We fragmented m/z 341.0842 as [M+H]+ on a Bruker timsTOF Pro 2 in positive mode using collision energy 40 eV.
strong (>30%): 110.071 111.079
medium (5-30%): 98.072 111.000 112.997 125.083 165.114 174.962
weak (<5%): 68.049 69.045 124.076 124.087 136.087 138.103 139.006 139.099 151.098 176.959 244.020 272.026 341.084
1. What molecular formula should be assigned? C14H17ClN4O2S
2. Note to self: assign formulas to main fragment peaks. 174.962 C6H4ClO2S+; 165.114 C8H13N4+; 139.099 C6H11N4+; 125.083 C5H9N4+; 111.000 C6H4Cl+; 110.071 C5H8N3+; 98.072 C4H8N3+
3. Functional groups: sulfonamide; benzene ring; aryl chloride
4. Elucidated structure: c1ccc(Cl)cc1S(=O)(=O)N(CC=C)Cc1nnc(C)n1C
